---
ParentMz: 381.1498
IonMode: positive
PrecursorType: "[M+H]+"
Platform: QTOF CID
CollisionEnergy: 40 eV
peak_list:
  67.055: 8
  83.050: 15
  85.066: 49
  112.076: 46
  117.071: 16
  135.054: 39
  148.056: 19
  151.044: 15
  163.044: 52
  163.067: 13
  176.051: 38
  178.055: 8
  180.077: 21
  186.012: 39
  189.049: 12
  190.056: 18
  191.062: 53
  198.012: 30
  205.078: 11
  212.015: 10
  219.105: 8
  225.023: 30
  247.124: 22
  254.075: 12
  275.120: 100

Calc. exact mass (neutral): 380.1415. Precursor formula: C18H23ClFN4O2+. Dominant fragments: 186.012 C8H6ClFNO+; 180.077 C8H10N3O2+; 176.051 C10H7FNO+; 148.056 C9H7FN+; 135.054 C7H7N2O+; 85.066 C5H9O+; 83.050 C5H7O+; 67.055 C5H7+. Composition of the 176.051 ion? C10H7FNO+. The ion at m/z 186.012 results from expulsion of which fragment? C10H17N3O. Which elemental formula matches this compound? C18H22ClFN4O2. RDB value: 9. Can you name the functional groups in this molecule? amide; benzene ring; aryl fluoride; aryl chloride. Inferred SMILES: CC(C)CN(C(=O)c1cn(CC2CCOC2)nn1)c1ccc(F)c(Cl)c1. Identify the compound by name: N-(3-chloro-4-fluorophenyl)-N-(2-methylpropyl)-1-[(oxolan-3-yl)methyl]-1H-1,2,3-triazole-4-carboxamide.
